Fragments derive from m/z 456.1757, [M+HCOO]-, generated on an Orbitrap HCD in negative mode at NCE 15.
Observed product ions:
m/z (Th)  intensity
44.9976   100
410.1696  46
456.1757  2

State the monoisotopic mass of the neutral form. 411.1770
MolecularFormula: C20H24F3N3O3
What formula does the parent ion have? C21H25F3N3O5-
Write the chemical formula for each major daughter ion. 410.1696 C20H23F3N3O3-
Substructures: amide, benzene ring, pyrazole, trifluoromethyl
Library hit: 3-(1,5-dimethyl-1H-pyrazol-4-yl)-N-{4-[3-(trifluoromethoxy)phenyl]oxan-4-yl}propanamide
Give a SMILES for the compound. Cc1c(CCC(=O)NC2(c3cccc(OC(F)(F)F)c3)CCOCC2)cnn1C
